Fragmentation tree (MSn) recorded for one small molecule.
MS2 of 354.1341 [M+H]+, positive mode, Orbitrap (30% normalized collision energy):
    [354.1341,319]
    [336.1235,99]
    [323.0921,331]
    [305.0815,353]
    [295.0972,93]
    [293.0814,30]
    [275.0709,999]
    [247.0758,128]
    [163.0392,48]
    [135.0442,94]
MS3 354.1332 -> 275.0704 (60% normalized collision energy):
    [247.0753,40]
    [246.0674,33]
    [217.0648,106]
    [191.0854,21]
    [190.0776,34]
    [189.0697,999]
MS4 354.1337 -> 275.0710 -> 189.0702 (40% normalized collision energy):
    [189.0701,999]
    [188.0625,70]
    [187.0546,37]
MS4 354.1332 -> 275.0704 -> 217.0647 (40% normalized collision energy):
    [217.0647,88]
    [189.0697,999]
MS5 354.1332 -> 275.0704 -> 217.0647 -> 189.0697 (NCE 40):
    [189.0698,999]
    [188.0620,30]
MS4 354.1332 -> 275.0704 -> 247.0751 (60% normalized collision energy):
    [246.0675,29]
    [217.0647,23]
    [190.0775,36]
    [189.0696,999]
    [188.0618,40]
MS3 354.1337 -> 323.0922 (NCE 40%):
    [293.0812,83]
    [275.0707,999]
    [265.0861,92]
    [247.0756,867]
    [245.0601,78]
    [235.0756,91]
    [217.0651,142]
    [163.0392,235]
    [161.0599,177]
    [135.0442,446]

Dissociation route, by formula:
C20H20NO5+ -(C2H9NO2)-> C18H11O3+ -(C2H2O2)-> C16H9O+ -(CO)-> C15H9+
C20H20NO5+ -(C2H9NO2)-> C18H11O3+ -(CO)-> C17H11O2+
C20H20NO5+ -(CH5N)-> C19H15O5+
Neutral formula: C20H19NO5. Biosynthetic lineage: Alkaloids; Tyrosine alkaloids; Isoquinoline alkaloids. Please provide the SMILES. O1COc2ccc3c(c21)CN(C)C1c2cc4c(cc2CC(O)C31)OCO4. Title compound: Chelidonine.
